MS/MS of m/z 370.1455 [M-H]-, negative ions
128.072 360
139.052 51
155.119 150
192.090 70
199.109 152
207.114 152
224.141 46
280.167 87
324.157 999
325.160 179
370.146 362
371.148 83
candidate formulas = C16H25N3O5S (+3.5 ppm), C13H29N3O5S2 (-5.6 ppm), C21H23ClFN3 (-9.9 ppm); 76 CHNOPSFCl formulas within 10 ppm
formula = C16H25N3O5S
fragments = 324.157 C15H22N3O5-; 280.167 C14H22N3O3-; 224.141 C11H18N3O2-; 207.114 C11H15N2O2-; 199.109 C9H15N2O3-; 155.119 C8H15N2O-; 139.052 C6H7N2O2-; 128.072 C6H10NO2-
smiles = C(=O)(CN(C)C(=O)C1CSCN1C(=O)CC)N1CCCC(C(=O)O)C1
instrument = Bruker timsTOF Pro 2
collision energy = 20/40/60 eV combined
ccs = 183.1
